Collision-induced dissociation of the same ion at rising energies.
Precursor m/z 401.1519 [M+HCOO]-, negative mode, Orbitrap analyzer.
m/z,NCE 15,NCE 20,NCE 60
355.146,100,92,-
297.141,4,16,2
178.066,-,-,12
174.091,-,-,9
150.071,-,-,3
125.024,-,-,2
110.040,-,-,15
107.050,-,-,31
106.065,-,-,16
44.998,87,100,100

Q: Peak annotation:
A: 355.146 C20H20FN2O3-, 297.141 C18H18FN2O-, 110.040 C6H5FN-, 107.050 C7H7O-, 106.065 C7H8N-
Q: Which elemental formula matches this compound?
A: C20H21FN2O3
Q: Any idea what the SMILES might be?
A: Cc1ccc(OCC(=O)NCC2CC(=O)N(c3ccc(F)cc3)C2)cc1
